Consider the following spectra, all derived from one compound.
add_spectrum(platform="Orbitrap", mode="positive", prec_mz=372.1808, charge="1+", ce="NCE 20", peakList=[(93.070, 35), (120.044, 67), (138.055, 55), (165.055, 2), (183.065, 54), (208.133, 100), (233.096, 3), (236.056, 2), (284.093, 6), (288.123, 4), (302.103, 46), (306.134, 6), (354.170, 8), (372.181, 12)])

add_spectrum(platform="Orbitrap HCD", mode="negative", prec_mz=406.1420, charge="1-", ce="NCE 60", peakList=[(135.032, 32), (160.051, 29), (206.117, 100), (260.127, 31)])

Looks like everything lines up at 371.1735 from 372.1808 as [M+H]+; 371.1726 from 406.1420 as [M+Cl]- neutral.
Candidate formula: C21H25NO5. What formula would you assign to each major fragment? from the [M+Cl]- precursor, 135.032 C7H5NO2-. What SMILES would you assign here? CCCCCOC(=O)c1ccc(NC(=O)C2C3CC4OC(=O)C2C4C3)cc1.
